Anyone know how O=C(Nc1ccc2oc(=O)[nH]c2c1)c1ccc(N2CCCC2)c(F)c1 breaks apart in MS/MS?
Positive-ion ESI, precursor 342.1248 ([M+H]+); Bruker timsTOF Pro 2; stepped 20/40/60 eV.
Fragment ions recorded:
342.1252 (100), 192.0825 (95), 123.0484 (32), 300.0782 (27), 164.0874 (22), 150.0358 (18), 122.0405 (12), 256.0882 (10), 138.0356 (4), 109.0453 (4), 149.0348 (4), 164.0510 (3), 152.0509 (3), 95.0299 (3), 116.0501 (3), 136.0562 (3), 166.1017 (2), 110.0416 (2)
CCS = 192.4
